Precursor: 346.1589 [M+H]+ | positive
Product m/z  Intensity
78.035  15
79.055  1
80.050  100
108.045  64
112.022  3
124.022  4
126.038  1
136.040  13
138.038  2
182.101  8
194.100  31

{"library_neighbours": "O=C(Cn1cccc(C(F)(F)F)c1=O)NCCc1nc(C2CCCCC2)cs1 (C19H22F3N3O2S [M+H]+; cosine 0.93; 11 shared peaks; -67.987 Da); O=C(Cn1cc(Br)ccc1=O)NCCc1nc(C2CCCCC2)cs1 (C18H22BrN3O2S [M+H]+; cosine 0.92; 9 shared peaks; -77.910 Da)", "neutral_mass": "345.1511", "formula": "C18H23N3O2S", "smiles": "O=C(Cn1ccccc1=O)NCCc1nc(C2CCCCC2)cs1", "instrument": "Bruker timsTOF Pro 2", "collision_energy": "60 eV", "ccs": "178.0"}
